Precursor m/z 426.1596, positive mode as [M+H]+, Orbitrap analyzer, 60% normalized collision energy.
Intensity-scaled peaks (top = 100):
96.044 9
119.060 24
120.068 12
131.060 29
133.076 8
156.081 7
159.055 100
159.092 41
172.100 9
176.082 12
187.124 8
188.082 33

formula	C21H23N5O3S
smiles	Cc1nc2ccccn2c1C(=O)N1CCC(N2c3ccccc3N(C)S2(=O)=O)CC1
